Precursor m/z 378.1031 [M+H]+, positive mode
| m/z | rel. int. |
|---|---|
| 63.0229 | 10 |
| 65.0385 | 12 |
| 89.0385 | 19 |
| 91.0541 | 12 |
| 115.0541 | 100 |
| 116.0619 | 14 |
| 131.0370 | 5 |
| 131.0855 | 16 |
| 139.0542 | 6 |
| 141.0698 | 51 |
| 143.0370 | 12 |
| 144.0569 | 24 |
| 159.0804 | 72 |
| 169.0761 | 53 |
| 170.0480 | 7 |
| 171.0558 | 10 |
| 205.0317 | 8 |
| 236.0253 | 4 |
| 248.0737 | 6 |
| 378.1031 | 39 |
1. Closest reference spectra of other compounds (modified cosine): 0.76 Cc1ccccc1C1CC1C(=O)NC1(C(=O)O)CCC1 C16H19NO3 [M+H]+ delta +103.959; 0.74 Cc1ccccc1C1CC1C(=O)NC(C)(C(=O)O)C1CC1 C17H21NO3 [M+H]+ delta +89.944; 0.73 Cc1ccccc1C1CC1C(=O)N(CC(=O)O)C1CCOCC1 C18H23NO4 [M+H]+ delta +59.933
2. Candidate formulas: C14H18F2N3O5P (+1.6 ppm), C18H20ClN3O2S (-1.7 ppm), C15H23NO6S2 (-2.3 ppm), C18H17ClFN3O3 (+4.2 ppm), C21H13F2N3O2 (-4.7 ppm); 63 CHNOPSFCl formulas within 5 ppm
3. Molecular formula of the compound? C18H20ClN3O2S
4. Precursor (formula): C18H21ClN3O2S+
5. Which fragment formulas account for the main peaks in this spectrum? 205.0317 C11H9O2S+, 143.0370 C6H8ClN2+, 141.0698 C11H9+
6. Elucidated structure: Cc1ccc2cc(S(=O)(=O)NCCn3nc(C)c(Cl)c3C)ccc2c1
7. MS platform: Orbitrap ID-X, MSn scans merged into one pseudo-MS2
8. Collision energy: stepped or merged NCE 20/40/45/60
